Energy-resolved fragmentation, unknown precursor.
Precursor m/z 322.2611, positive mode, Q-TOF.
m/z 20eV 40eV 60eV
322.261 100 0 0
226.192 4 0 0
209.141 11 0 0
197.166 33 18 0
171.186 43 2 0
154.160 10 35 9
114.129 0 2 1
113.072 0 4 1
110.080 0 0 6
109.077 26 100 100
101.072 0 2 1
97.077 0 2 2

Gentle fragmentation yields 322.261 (C17H32N5O+) as the main ion, while stronger fragmentation makes 109.077 (C6H9N2+) the main ion.
adduct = [M+H]+
fragments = 209.141 C10H17N4O+; 197.166 C11H21N2O+; 171.186 C10H23N2+; 154.160 C10H20N+; 109.077 C6H9N2+
formula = C17H31N5O
smiles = Cc1c(CNC(=O)NC(C)CN2CC(C)CC(C)C2)cnn1C
